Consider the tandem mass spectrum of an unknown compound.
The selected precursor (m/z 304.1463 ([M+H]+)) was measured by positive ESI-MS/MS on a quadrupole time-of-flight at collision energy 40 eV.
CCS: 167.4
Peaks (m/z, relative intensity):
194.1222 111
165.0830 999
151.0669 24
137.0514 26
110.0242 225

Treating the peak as [M+H]+ leaves a neutral of 304.1463 - 1.0073 = 303.1390 Da.
27 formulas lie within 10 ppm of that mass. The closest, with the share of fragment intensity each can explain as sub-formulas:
C13H19F2N3O3 -1.4 ppm, 100%
C16H18FN3O2 +2.4 ppm, 100%
C13H22FN3O2S -8.8 ppm, 100%
In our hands C16H18FN3O2 and C13H19F2N3O3 covered the product ions equally; we went with C16H18FN3O2 (+2.4 ppm, RDBE 9).
Which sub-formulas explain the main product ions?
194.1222 C11H15FN2+, loss of C5H4NO2
165.0830 C9H10FN2+, loss of C7H9NO2
110.0242 C5H4NO2+, loss of C11H15FN2
Assign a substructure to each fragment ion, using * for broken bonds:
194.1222 *N1CCN(CCC)c2ccc(F)cc21
165.0830 *CN1CCN(*)c2cc(F)ccc21
110.0242 *C(=O)c1ncoc1C
What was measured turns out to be CCCN1CCN(C(=O)c2ncoc2C)c2cc(F)ccc21, i.e. C16H18FN3O2.
